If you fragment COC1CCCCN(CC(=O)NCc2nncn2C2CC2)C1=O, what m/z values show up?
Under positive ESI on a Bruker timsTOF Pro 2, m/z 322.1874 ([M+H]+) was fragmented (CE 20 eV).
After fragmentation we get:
(98.0968,2)
(128.1076,11)
(139.0987,12)
(156.1027,25)
(184.0977,100)
(272.1514,6)
(322.1882,41)
CCS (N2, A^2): 173.4
